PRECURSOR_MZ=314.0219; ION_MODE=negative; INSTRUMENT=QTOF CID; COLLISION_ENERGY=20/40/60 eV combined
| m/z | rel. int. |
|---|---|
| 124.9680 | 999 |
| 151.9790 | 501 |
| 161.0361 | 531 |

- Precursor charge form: [M-H]-
- Formula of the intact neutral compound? C12H8F3N3O2S
- Fragment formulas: 161.0361 C8H5N2O2-; 151.9790 C4HF3NS-
- Resolved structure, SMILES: NC(=O)c1ccc(NC(=O)c2scnc2C(F)(F)F)cc1
